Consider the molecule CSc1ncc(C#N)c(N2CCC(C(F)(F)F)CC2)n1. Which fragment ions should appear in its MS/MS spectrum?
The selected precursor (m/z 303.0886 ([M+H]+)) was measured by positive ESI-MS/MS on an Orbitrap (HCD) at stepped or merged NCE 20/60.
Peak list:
77.0196,0.03 C3H3F2+
94.0398,0.05
97.0447,0.07 C6H6F+
150.0119,0.04 C6H4N3S+
167.0385,0.08 C6H7N4S+
179.0385,0.07 C7H7N4S+
203.0789,0.15
303.0885,1.00 C12H14F3N4S+
